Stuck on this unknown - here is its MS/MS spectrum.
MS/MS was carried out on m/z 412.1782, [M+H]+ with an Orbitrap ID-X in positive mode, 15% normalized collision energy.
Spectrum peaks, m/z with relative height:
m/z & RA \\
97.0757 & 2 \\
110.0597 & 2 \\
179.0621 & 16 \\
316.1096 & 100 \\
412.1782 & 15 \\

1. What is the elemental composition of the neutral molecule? C23H26ClN3O2
2. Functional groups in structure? amide; benzene ring; furan; pyrazole; aryl chloride
3. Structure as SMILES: Cc1cc(C)n(C(CNC(=O)C2(c3ccc(Cl)cc3)CCCC2)c2ccco2)n1
